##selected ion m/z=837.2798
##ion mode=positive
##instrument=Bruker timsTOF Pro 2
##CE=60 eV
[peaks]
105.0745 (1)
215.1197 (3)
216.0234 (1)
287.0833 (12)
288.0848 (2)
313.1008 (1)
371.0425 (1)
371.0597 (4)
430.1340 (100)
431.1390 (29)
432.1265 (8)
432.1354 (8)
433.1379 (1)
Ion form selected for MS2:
[2M+Na]+
Q: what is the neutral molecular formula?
C18H25N5O2S2
Rings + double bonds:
9
Structure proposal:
Cc1cc(C)c(NC(=O)CNC(=O)CSc2nnc(NC(C)C)s2)c(C)c1
